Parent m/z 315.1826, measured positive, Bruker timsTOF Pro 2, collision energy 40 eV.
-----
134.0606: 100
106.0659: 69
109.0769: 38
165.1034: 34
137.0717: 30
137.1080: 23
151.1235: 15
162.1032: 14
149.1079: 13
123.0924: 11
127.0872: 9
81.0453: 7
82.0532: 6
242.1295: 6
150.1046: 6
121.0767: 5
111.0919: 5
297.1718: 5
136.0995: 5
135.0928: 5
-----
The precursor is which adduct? [M+H]+. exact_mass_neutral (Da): 314.1743. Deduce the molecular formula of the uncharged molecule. C17H22N4O2. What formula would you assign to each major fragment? 165.1034 C9H13N2O+, 162.1032 C9H12N3+, 151.1235 C9H15N2+, 137.1080 C8H13N2+, 137.0717 C7H9N2O+, 134.0606 C8H8NO+, 109.0769 C6H9N2+, 106.0659 C7H8N+. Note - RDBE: 9. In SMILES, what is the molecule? CCn1ccnc1C1OCCC1NCc1ccc(C(N)=O)cc1.
